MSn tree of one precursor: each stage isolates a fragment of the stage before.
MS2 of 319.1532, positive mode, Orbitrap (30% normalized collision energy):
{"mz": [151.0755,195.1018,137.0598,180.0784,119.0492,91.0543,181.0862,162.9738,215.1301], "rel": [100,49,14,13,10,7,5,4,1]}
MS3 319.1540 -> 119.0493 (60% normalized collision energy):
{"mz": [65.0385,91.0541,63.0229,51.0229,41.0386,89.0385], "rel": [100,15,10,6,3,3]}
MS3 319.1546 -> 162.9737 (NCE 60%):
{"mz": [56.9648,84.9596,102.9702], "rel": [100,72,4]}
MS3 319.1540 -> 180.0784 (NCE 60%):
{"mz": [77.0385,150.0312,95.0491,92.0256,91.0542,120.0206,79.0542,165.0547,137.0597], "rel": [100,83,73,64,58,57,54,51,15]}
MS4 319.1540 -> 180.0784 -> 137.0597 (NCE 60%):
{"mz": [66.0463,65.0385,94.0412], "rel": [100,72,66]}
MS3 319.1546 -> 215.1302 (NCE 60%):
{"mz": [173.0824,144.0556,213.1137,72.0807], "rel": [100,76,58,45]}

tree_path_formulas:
C18H23O5+ -(C10H16O4)-> C8H7O+
C18H23O5+ -(C8H11O2)-> C10H12O3+ -(C2H3O)-> C8H9O2+
Adduct	[M+H]+
Formula	C18H22O5
Name	Erianin
Smiles	COc1ccc(CCc2cc(OC)c(OC)c(OC)c2)cc1O
